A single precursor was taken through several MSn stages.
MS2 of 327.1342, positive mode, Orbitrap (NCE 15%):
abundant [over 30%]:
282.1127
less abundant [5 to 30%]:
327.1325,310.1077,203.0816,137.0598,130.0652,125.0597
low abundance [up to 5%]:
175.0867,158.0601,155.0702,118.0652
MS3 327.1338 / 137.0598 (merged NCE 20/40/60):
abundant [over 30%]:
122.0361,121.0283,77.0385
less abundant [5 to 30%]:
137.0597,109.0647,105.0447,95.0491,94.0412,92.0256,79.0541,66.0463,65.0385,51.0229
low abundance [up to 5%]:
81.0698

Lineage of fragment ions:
C18H19N2O4+, minus C10H10N2O2 gives C8H9O2+
ADDUCT: [M+H]+
FORMULA: C18H18N2O4
SMILES: COc1ccccc1OCC(=O)N1c2ccccc2CC1C(N)=O
